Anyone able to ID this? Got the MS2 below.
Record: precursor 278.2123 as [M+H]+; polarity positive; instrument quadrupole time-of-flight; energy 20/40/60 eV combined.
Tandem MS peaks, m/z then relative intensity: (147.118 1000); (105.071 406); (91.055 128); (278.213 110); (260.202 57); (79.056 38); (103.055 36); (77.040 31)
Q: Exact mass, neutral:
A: 277.2042
Q: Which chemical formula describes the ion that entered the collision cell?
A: C17H28NO2+
Q: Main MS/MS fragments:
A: 260.202 C17H26NO+; 147.118 C11H15+; 105.071 C8H9+; 103.055 C8H7+; 91.055 C7H7+; 79.056 C6H7+; 77.040 C6H5+
Q: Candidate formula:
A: C17H27NO2
Q: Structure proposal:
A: C(NCC1(O)CCOCC1)c1ccc(CC(C)C)cc1
